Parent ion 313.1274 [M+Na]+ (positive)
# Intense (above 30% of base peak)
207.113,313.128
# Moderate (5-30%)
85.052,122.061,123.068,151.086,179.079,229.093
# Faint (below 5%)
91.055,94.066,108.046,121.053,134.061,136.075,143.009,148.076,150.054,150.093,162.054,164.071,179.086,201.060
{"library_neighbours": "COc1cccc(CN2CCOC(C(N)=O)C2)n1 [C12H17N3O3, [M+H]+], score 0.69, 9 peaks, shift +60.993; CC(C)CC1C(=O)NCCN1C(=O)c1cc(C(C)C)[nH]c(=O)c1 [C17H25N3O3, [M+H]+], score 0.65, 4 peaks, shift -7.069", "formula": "C14H18N4O3", "smiles": "COc1cccc(CN2CCOCC2c2nc(C)no2)n1", "instrument": "Bruker timsTOF Pro 2", "collision_energy": "20/40/60 eV combined", "ccs": "167.9"}
